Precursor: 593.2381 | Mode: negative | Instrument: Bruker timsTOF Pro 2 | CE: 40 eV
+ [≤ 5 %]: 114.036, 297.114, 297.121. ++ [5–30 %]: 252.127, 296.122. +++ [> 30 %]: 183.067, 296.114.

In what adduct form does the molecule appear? [2M-H]-. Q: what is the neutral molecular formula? C15H15N5O2. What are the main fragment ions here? 296.114 C15H14N5O2-; 252.127 C14H14N5-; 183.067 C10H7N4-. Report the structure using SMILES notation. c1(C)nnc2c3ccccc3c(N3CCCC3C(=O)O)nn12.
